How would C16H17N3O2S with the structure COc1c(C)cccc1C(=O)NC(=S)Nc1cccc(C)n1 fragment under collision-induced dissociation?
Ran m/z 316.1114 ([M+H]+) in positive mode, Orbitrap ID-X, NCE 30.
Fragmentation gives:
m/z 149.060[40%] | 151.032[100%] | 166.086[6%].
